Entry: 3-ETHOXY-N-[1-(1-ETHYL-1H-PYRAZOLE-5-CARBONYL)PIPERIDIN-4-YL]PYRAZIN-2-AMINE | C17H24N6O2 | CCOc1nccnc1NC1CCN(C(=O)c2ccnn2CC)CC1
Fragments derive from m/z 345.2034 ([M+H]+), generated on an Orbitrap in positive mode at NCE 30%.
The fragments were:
# m/z	intensidade [%]	atribuição
67.0538	4	C5H7+
110.0596	22	C6H8NO+
123.0549	100	C6H7N2O+
140.0816	6	C6H10N3O+
152.0815	4	C7H10N3O+
206.1288	67	C11H16N3O+
345.2034	16	C17H25N6O2+
